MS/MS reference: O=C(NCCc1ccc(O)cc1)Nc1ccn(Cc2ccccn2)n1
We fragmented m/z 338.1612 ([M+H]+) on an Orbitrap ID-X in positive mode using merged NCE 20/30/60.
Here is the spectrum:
Dominant [>30%]: 110.0598,121.0647,201.0771,338.1614
Intermediate [5-30%]: 93.0696,103.0539,175.0980,218.1039
